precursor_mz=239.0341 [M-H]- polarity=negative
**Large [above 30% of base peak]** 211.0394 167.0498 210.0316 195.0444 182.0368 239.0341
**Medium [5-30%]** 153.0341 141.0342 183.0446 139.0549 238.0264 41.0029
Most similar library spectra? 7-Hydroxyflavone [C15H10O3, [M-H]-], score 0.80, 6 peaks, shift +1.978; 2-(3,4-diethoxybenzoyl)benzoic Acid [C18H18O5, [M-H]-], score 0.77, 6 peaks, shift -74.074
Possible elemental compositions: C6H12N2O6S (-1.0 ppm), C9H8F4O3 (+1.7 ppm), C9H17ClOS2 (+1.8 ppm), C14H8O4 (-3.7 ppm), C6H10ClFN4O3 (-4.9 ppm); 13 CHNOPSFCl formulas within 5 ppm
Top-ranked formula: C14H8O4
Double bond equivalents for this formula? 11
Ontology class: Benzenoids > Anthracenes > Anthraquinones
Structure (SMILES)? O=C1c2ccc(O)cc2C(=O)c2ccc(O)cc21
Compound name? 2,6-Dihydroxyanthraquinone
Instrument: Orbitrap ID-X
Collision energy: NCE 60
